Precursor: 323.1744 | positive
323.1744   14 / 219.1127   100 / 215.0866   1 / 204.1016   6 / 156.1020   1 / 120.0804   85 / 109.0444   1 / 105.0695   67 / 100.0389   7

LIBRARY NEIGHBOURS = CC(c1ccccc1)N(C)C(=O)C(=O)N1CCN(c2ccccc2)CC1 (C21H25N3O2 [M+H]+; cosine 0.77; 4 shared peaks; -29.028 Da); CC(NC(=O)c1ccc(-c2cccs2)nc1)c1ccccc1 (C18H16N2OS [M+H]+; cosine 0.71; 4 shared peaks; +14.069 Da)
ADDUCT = [M+H]+
FORMULA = C20H22N2O2
SMILES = Cc1ccc(N2CC(C(=O)NC(C)c3ccccc3)CC2=O)cc1
NAME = 1-(4-methylphenyl)-5-oxo-N-(1-phenylethyl)pyrrolidine-3-carboxamide
INSTRUMENT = Orbitrap ID-X
COLLISION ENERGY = 20% (normalized)
